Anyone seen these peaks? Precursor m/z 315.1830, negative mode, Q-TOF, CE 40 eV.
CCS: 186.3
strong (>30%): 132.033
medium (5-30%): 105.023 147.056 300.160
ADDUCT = [M-H]-
PRECURSOR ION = C17H23N4O2-
FRAGMENTS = 300.160 C16H20N4O2-, 147.056 C8H7N2O-, 132.033 C7H4N2O-
NEUTRAL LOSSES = CH3 (a methyl radical) to 300.160
FORMULA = C17H24N4O2
RDBE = 8
SMILES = c12cccc(OC)c1[nH]nc2C(=O)NCC1CCCN(CC)C1
